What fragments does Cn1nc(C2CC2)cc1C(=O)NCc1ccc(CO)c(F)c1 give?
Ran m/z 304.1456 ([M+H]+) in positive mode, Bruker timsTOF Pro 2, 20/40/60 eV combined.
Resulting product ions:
"m/z","Rel. Int."
"304.1463","100"
"149.0714","57"
"109.0451","49"
"286.1360","32"
"111.0608","29"
"95.0606","28"
"91.0544","28"
"123.0921","26"
"139.0524","11"
"95.0290","10"
"80.0495","8"
"123.0593","7"
"121.0765","6"
"83.0600","5"
"96.0375","4"
"147.0603","4"
Collision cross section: 180.9
